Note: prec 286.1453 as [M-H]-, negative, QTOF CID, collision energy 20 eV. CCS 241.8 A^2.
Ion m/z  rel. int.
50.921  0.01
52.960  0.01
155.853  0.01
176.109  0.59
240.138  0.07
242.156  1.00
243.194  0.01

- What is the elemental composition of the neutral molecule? C17H21NO3
- Precursor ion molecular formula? C17H20NO3-
- What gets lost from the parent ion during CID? CO2 (carbon dioxide) to 242.156
- Canonical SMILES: C1=CCC(C(=O)O)(C(=O)N2CC3C4C=CC(C4)C3(C)C2)C1
- Name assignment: rac-1-[(1R,2S,6R,7S)-2-methyl-4-azatricyclo[5.2.1.0,2,6]dec-8-ene-4-carbonyl]cyclopent-3-ene-1-carboxylic acid
